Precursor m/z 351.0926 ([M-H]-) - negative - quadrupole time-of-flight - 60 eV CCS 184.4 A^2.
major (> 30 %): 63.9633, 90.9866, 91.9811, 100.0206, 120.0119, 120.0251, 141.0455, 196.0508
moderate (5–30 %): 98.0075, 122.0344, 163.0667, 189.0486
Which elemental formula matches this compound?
C15H17FN4O3S
Give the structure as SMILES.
Cc1c(NC(=O)CN2CCCS2(=O)=O)cnn1-c1ccccc1F
